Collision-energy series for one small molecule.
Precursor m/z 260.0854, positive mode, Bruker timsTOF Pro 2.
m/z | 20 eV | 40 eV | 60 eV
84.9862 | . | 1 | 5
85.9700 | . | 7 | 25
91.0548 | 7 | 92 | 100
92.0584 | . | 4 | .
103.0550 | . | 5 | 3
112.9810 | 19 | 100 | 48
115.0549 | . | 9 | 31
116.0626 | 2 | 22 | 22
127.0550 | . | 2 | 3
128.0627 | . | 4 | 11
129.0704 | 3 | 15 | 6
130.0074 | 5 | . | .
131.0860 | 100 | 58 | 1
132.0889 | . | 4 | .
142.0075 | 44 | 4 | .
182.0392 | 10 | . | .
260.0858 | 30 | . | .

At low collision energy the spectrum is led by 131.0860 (C10H11+); at high energy, 91.0548 (C7H7+) takes over.
{"adduct": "[M+H]+", "formula": "C13H13N3OS", "name": "3-(2-phenylpyrrolidine-1-carbonyl)-1,2,5-thiadiazole", "smiles": "O=C(c1cnsn1)N1CCCC1c1ccccc1"}
